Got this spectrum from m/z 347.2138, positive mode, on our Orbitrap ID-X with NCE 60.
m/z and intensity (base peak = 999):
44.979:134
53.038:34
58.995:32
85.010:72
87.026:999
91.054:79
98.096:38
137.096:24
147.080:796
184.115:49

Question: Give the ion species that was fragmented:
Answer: [M+H]+
Question: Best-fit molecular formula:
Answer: C20H30N2OS
Question: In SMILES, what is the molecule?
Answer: CCCc1ccc(C(=O)NCC2CCN(C3CCSC3)CC2)cc1
